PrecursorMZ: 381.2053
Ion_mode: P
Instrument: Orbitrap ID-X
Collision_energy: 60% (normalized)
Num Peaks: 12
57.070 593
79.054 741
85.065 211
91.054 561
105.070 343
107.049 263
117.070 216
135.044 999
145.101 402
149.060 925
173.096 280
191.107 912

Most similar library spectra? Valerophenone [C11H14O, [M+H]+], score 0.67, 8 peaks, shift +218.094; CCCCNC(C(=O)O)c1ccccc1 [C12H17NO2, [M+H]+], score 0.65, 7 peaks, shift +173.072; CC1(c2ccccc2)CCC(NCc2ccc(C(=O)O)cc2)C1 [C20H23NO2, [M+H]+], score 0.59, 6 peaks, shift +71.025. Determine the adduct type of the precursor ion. [M+H]+. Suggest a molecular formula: C24H28O4. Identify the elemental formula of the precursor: C24H29O4+. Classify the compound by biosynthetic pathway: Polyketides / Cyclic polyketides / Phthalide derivatives. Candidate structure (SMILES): CCCC=C1OC(=O)C2=C1CCC1C3C=C4C(=O)OC(=CCCC)C4(CC3)C21. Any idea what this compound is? Levistilide A. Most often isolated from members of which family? Apiaceae.
